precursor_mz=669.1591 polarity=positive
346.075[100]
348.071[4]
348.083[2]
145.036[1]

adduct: [2M+Na]+
formula: C16H13N5OS
smiles: c1cnc2c(CSc3nnnn3Cc3ccco3)cccc2c1
name: 8-[({1-[(furan-2-yl)methyl]-1H-1,2,3,4-tetrazol-5-yl}sulfanyl)methyl]quinoline
instrument: Bruker timsTOF Pro 2
collision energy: 20 eV
ccs: 245.5
